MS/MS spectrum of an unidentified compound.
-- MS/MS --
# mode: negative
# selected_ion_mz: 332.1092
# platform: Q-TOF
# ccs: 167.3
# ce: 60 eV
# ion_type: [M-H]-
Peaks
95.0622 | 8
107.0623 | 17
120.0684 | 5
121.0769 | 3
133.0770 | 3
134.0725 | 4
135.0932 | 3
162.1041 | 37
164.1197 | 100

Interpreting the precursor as [M-H]- gives M = 332.1092 + 1.0073, i.e. 333.1165 Da.
Elemental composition C13H20FN3O4S (+1.9 ppm, RDBE 5), picked from 66 formulas within 10 ppm.
Annotated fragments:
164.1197 C9H14N3-, loss of C4H5FO4S
162.1041 C9H12N3-, loss of C4H7FO4S
134.0725 C7H8N3-, loss of C6H11FO4S
133.0770 C8H9N2-, loss of C5H10FNO4S
121.0769 C7H9N2-, loss of C6H10FNO4S
Matched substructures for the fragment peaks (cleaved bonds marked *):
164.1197 *c1[nH]c(C2CCCN(*)C2)nc1C
162.1041 *c1[nH]c(C2CCCN(*)C2)nc1C
Hence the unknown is Cc1nc(C2CCCN(S(=O)(=O)CCCF)C2)[nH]c1C(=O)O, corresponding to C13H20FN3O4S.
